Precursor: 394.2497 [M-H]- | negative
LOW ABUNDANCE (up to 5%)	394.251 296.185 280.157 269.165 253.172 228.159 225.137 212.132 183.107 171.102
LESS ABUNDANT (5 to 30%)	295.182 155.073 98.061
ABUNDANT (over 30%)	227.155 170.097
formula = C24H33N3O2
smiles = CCc1cccc2c(C3CCN(C(=O)CC(C)N4CCCCC4=O)CC3)c[nH]c12
instrument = Bruker timsTOF Pro 2
collision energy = 60 eV
ccs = 210.5
